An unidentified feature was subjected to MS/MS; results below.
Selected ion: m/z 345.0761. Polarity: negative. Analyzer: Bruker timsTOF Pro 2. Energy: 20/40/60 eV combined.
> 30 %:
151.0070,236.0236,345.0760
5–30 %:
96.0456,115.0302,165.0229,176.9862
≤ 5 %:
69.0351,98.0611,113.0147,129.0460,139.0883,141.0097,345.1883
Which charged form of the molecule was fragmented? [M-H]-
Give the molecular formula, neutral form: C16H15ClN4O3
Name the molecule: N'-(3-chloro-4-cyanophenyl)-N-[(3,5-dimethyl-1,2-oxazol-4-yl)methyl]-N-methylethanediamide
Structure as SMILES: Cc1onc(C)c1CN(C)C(=O)C(=O)Nc1ccc(C#N)c(Cl)c1
